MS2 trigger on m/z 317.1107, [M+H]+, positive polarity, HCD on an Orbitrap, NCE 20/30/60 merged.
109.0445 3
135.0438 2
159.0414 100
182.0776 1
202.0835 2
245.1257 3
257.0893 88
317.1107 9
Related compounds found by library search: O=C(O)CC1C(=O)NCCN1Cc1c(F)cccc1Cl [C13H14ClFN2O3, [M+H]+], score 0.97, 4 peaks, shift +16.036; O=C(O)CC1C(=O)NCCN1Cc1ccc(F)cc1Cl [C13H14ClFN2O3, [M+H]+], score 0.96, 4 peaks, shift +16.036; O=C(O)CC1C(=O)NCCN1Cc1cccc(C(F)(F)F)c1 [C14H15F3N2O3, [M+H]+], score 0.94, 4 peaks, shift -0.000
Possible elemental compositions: C14H15F3N2O3 (-0.2 ppm), C19H18ClFO (+1.3 ppm), C7H15F3N8OS (-2.3 ppm), C8H16F3N6O2P (+3.1 ppm), C7H21ClN8S2 (+4.8 ppm); 33 CHNOPSFCl formulas within 5 ppm
Formula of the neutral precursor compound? C14H15F3N2O3
Which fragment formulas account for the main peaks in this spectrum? 257.0893 C12H12F3N2O+; 245.1257 C12H16F3N2+; 159.0414 C8H6F3+; 109.0445 C7H6F+
Which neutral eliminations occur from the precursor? C2H4O2 (acetic acid) to 257.0893
From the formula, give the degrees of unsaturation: 7
Report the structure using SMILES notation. C(=O)(O)CC1C(=O)NCCN1Cc1ccccc1C(F)(F)F
